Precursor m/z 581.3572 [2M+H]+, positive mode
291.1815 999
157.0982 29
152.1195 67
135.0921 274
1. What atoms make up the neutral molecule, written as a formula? C15H22N4O2
2. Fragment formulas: 291.1815 C15H23N4O2+; 152.1195 C8H14N3+; 135.0921 C8H11N2+
3. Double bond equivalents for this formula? 7
4. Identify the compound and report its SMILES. CC1CC(=O)NC(C(=O)NCc2[nH]nc3c2CCCC3)C1
5. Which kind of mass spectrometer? Bruker timsTOF Pro 2
6. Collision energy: 40 eV
7. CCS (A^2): 230.4
